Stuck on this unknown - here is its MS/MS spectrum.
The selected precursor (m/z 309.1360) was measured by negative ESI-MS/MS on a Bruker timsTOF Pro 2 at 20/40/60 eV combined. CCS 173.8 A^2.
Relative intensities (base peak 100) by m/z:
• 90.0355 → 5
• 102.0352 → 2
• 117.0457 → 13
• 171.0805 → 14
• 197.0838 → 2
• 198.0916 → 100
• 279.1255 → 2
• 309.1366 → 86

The [M-H]- assignment implies a neutral mass of 309.1360 + 1.0073 = 310.1433 Da.
Entry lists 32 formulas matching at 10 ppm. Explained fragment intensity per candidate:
C17H18N4O2 +1.0 ppm, 100%
C15H23N2O3P -4.4 ppm, 100%
C10H15FN10O +5.9 ppm, 100%
C13H14N10 +9.6 ppm, 99%
Rather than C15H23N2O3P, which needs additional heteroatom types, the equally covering C17H18N4O2 is selected (+1.0 ppm, RDBE 11).
Fragment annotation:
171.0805 C12H11O-, loss of C5H6N4O
90.0355 C6H4N-, loss of C11H13N3O2
So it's OCc1ccc(CNc2cccc(-c3nc(C4CC4)n[nH]3)c2)o1, which fits C17H18N4O2.
